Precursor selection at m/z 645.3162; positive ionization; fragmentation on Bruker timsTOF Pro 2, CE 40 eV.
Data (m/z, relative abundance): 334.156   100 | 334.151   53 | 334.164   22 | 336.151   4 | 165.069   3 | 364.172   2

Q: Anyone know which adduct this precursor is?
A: [2M+Na]+
Q: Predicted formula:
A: C15H22FN3O3
Q: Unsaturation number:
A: 6
Q: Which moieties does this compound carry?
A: amide; urea; benzene ring; aryl fluoride
Q: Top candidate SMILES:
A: CCNC(=O)C(C)NC(=O)NC(C)COc1ccc(F)cc1
